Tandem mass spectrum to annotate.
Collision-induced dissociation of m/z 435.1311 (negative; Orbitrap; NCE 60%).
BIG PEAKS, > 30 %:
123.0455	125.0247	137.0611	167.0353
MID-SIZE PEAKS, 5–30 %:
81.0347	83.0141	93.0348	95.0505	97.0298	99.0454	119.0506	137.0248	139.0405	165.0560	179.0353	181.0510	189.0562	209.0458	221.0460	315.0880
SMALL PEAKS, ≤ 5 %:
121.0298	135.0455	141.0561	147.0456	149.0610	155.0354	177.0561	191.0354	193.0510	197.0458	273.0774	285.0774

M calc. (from [M-H]-): 435.1311 + 1.0073 = 436.1384 Da
119 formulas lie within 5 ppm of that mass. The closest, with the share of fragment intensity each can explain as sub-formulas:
C22H20N4O6 +0.2 ppm, 100%
C14H24N6O8S +1.7 ppm, 100%
C21H24O10 +3.3 ppm, 100%
Tie-break: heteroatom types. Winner C21H24O10 (+3.3 ppm, RDBE 10); runner-up C22H20N4O6 needs more element kinds.
Assign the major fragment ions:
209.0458 C10H9O5-, loss of C11H14O5
179.0353 C9H7O4-, loss of C12H16O6
167.0353 C8H7O4-, loss of C13H16O6
165.0560 C9H9O3-, loss of C12H14O7
137.0611 C8H9O2-, loss of C13H14O8
125.0247 C6H5O3-, loss of C15H18O7
123.0455 C7H7O2-, loss of C14H16O8
Substructure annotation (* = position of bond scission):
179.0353 *CCC(=O)c1c(O)cc(O)c(*)c1O
167.0353 *CC(=O)c1c(O)cc(O)c(*)c1O
125.0247 *c1c(O)cc(O)c(*)c1O
Structure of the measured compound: Nothofagin, C21H24O10, O=C(CCc1ccc(O)cc1)c1c(O)cc(O)c(C2OC(CO)C(O)C(O)C2O)c1O.
What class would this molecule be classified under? Phenylpropanoids and polyketides > Linear 1,3-diarylpropanoids
